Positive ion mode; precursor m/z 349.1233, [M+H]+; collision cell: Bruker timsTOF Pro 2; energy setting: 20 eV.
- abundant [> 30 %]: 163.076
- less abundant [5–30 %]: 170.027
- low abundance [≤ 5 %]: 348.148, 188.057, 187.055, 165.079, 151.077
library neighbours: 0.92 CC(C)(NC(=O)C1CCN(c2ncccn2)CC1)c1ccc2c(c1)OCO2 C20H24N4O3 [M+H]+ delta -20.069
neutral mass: 348.1144
formula: C17H20N2O4S
smiles: c12cc(C(C)NC(=O)CCn3c(C)csc3=O)ccc1OCCO2
